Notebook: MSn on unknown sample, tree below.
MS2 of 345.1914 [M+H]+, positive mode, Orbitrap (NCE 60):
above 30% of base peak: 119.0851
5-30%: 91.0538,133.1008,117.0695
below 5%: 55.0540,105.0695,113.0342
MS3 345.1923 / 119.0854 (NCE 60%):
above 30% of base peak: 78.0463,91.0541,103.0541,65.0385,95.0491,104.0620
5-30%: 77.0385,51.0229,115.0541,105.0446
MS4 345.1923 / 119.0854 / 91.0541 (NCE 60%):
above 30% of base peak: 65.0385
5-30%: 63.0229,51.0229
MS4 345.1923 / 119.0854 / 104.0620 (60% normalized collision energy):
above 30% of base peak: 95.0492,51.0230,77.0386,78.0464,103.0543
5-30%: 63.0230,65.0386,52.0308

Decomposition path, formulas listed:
C18H25N4O3+, minus C9H14N4O3 gives C9H11+, minus C2H4 gives C7H7+
C18H25N4O3+, minus C9H14N4O3 gives C9H11+, minus CH3 gives C8H8+
1. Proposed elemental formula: C18H24N4O3
2. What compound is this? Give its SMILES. CCc1ccc(C(NC(=O)N2CC3(C2)NC(=O)NC3=O)C(C)C)cc1
